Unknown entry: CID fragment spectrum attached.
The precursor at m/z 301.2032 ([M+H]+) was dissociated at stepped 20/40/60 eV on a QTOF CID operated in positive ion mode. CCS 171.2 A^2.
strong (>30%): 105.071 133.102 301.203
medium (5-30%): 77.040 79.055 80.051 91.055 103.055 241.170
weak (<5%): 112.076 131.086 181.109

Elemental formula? C17H24N4O
Output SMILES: CCc1ccccc1CCN1CC(OC)C(c2c[nH]nn2)C1
Record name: 4-[(3S,4S)-1-[2-(2-ethylphenyl)ethyl]-4-methoxypyrrolidin-3-yl]-1H-1,2,3-triazole
